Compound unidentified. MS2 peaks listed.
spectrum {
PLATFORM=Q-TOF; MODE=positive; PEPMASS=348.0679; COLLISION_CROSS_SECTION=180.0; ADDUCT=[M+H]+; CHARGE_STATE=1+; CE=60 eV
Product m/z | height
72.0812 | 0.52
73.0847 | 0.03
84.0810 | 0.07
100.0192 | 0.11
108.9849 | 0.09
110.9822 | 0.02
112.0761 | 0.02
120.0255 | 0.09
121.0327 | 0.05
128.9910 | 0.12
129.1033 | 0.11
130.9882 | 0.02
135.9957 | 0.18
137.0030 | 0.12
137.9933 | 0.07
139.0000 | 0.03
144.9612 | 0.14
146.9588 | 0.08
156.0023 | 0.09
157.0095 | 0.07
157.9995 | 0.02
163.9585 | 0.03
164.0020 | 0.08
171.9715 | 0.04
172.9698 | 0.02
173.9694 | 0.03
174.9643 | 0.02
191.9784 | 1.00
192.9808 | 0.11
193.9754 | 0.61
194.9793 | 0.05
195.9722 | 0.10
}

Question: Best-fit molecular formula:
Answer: C14H16Cl2FN3O2
Question: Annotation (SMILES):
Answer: O=C(CNc1c(F)cc(Cl)cc1Cl)NCC(=O)N1CCCC1
